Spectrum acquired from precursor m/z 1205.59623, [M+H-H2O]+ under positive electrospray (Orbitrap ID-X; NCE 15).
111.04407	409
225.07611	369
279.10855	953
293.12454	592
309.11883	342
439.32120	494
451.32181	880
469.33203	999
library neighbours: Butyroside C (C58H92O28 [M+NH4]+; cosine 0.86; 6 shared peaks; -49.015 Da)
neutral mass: 1222.5982
formula: C58H94O27
fragments: 309.11883 C12H21O9+; 293.12454 C12H21O8+; 279.10855 C11H19O8+; 111.04407 C6H7O2+
np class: Terpenoids; Triterpenoids
groups: ester; alcohol; glycoside
smiles: CC1OC(OC2C(O)COC(OC3C(C)OC(OC4C(OC(=O)C56CCC(C)(C)CC5C5=CCC7C8(C)CC(O)C(OC9OC(CO)C(O)C(O)C9O)C(C)(CO)C8C(O)CC7(C)C5(C)CC6)OCC(O)C4O)C(O)C3O)C2O)C(O)C(O)C1O
name: Mi-saponin A
reported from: Madhuca longifolia, Mimusops elengi, Argania spinosa, Mimusops laurifolia
